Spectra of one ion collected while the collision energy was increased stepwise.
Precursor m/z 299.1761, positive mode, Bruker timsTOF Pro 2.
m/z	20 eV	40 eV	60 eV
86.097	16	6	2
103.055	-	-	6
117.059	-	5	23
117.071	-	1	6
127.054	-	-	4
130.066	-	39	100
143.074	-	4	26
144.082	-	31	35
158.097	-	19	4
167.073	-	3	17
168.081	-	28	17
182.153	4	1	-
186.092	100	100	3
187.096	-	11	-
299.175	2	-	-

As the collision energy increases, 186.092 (C12H12NO+) gives way to 130.066 (C9H8N+) as the dominant ion.
{"adduct": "[M+H-H2O]+", "fragments": "186.092 C12H12NO+; 168.081 C12H10N+; 167.073 C12H9N+; 158.097 C11H12N+; 144.082 C10H10N+; 143.074 C10H9N+; 130.066 C9H8N+; 117.059 C8H7N+", "formula": "C18H24N2O3", "smiles": "CC(=O)N1CCCCC1C(=O)NCC1(O)Cc2ccccc2C1"}
